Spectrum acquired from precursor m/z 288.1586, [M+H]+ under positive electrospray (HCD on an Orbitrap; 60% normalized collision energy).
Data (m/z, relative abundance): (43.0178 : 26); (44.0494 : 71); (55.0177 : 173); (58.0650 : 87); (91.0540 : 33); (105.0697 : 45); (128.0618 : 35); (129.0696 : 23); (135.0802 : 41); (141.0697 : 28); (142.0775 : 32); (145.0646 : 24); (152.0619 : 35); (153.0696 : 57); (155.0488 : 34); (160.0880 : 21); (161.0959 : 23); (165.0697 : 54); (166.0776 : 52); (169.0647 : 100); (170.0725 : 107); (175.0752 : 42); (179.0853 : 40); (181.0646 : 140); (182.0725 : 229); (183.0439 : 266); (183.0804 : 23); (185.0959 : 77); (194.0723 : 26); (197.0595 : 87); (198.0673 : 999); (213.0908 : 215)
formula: C17H21NO3
groups: alcohol; methoxy; tertiary amine; benzene ring
smiles: COc1ccc2c3c1OC1CC(O)C=CC31CCN(C)C2
name: galanthamine
reported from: Narcissus confusus, Lycoris sanguinea, Lycoris radiata and 53 more
